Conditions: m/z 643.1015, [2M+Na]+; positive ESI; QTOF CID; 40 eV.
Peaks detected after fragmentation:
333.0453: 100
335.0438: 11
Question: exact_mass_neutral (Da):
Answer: 310.0558
Question: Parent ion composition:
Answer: C24H28N8NaO4S4+
Question: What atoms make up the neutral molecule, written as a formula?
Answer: C12H14N4O2S2
Question: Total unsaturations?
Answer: 8
Question: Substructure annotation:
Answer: nitrile; sulfonamide; thiophene; pyrazole
Question: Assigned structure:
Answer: CC(C)(C)c1ccc(S(=O)(=O)Nc2[nH]ncc2C#N)s1
Question: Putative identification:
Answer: 5-tert-butyl-N-(4-cyano-1H-pyrazol-5-yl)thiophene-2-sulfonamide
